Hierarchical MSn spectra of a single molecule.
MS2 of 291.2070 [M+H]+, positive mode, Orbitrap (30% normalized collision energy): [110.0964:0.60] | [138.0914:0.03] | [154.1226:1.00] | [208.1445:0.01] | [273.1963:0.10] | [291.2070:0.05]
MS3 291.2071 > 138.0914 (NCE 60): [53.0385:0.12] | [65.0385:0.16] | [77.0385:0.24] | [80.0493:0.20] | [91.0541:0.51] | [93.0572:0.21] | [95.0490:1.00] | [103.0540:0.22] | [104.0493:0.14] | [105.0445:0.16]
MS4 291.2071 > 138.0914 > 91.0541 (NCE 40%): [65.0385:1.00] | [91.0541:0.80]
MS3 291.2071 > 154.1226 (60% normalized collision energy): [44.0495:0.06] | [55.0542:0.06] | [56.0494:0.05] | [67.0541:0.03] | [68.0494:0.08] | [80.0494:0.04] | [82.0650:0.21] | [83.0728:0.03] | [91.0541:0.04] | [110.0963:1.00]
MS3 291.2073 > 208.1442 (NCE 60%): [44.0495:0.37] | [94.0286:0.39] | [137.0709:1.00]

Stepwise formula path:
C17H27N2O2+ -(C9H15NO)-> C8H12NO+ -(CH5NO)-> C7H7+
C17H27N2O2+ -(C8H11NO)-> C9H16NO+
Question: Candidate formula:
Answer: C17H26N2O2
Question: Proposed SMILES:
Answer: CCc1ccc(O)c(NC(=O)CC(C)C2CCCNC2)c1
